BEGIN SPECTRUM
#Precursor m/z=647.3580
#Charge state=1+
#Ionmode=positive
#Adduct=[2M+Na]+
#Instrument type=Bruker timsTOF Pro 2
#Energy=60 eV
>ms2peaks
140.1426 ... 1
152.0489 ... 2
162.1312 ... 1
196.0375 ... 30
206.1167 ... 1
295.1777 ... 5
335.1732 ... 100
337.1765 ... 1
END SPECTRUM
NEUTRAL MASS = 312.1838
FORMULA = C19H24N2O2
FRAGMENTS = 335.1732 C19H24N2NaO2+; 295.1777 C17H24N2NaO+
RDBE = 9
SMILES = CC(C)CC1(CO)CCCN1C(=O)c1nccc2ccccc12
NAME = [1-(isoquinoline-1-carbonyl)-2-(2-methylpropyl)pyrrolidin-2-yl]methanol
